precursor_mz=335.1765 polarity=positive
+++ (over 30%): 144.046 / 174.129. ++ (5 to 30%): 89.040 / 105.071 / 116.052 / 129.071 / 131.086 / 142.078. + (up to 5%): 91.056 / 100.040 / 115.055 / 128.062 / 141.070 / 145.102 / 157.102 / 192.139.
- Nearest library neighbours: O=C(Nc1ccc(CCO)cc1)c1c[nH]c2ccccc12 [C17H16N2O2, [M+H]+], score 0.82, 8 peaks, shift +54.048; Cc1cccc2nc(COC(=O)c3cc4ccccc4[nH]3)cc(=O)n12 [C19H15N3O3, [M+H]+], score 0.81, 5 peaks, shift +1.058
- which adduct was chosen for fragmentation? [M+H]+
- Which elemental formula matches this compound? C21H22N2O2
- Which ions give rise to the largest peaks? 174.129 C12H16N+; 144.046 C9H6NO+; 131.086 C10H11+; 129.071 C10H9+; 116.052 C8H6N+
- Diagnostic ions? 91.056 = benzyl/tropylium
- Degrees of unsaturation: 12
- What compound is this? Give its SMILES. OCc1ccccc1C1CCN(C(=O)c2cc3ccccc3[nH]2)CC1
- Putative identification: {2-[1-(1H-indole-2-carbonyl)piperidin-4-yl]phenyl}methanol
- MS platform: Bruker timsTOF Pro 2
- Which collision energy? 40 eV
